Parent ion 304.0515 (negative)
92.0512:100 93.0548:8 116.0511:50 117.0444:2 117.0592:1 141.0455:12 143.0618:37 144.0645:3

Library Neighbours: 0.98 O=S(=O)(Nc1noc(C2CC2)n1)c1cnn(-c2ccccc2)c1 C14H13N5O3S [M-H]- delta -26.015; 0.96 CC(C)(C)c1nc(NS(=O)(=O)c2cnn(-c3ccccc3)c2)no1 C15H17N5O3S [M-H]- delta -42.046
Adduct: [M-H]-
Formula: C12H11N5O3S
Smiles: Cc1nc(NS(=O)(=O)c2cnn(-c3ccccc3)c2)no1
Instrument: Bruker timsTOF Pro 2
Collision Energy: 60 eV
Ccs: 171.3
